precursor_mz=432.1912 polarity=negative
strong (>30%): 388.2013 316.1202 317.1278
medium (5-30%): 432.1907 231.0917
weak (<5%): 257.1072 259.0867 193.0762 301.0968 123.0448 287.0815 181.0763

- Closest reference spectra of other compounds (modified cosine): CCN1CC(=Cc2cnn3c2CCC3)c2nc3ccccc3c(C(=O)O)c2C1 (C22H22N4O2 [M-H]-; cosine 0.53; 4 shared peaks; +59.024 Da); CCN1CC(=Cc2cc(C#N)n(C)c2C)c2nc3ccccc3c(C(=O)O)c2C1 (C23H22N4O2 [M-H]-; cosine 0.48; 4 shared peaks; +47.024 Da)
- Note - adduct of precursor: [M-H]-
- Possible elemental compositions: C18H29F6N3S (-0.4 ppm), C24H30F2NO2P (+0.6 ppm), C25H27N3O4 (-3.9 ppm); 64 CHNOPSFCl formulas within 5 ppm
- Neutral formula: C25H27N3O4
- What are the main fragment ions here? 388.2013 C24H26N3O2-, 317.1278 C20H17N2O2-, 316.1202 C20H16N2O2-
- Equivalents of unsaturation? 14
- Which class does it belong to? Camptothecins
- Any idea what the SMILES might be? CCC1(O)C(=O)OCc2c1cc1n(c2=O)Cc2c-1nc1ccccc1c2CCNC(C)C
- Which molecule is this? Belotecan
- Instrument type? Orbitrap ID-X, MSn scans merged into one pseudo-MS2
- Collision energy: NCE 15/20/40/60 merged
